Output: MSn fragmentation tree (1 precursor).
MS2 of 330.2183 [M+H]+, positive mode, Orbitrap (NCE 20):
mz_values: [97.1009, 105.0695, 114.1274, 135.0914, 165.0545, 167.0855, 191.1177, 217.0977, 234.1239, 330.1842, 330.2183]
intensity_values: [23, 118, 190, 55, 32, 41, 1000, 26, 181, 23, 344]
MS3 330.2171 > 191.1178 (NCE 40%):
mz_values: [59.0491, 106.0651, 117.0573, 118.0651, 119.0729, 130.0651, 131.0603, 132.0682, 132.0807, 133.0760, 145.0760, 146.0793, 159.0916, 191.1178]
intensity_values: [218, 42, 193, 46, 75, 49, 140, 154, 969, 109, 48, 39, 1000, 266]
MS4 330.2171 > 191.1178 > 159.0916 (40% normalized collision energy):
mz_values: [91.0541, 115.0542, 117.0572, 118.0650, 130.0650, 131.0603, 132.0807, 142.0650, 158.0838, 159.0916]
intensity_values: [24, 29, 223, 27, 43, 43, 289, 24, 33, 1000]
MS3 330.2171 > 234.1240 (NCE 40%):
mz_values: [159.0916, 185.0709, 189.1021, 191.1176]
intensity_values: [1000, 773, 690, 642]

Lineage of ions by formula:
C19H28N3O2+ -(C8H13NO)-> C11H15N2O+ -(CH4O)-> C10H11N2+
C19H28N3O2+ -(C7H12)-> C12H16N3O2+
formula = C19H27N3O2
smiles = COCCn1cc(NC(=O)NC2CCCCC2C)c2ccccc21
